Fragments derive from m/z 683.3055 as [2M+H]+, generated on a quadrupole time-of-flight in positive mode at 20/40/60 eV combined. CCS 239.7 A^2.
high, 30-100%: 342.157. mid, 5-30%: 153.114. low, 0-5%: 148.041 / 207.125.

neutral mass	341.1488
formula	C17H19N5O3
precursor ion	C34H39N10O6+
smiles	CCc1nnc2n1CCN(C(=O)CCn1c(=O)oc3ccccc31)C2
